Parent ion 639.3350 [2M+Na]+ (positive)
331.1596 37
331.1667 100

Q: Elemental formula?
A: C16H24N2O4
Q: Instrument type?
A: Bruker timsTOF Pro 2
Q: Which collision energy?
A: 40 eV
Q: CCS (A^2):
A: 261.5
